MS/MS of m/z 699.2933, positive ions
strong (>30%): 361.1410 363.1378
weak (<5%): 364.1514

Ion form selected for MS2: [2M+Na]+. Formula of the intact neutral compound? C16H23ClN4O2. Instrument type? Bruker timsTOF Pro 2. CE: 60 eV. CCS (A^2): 264.4.
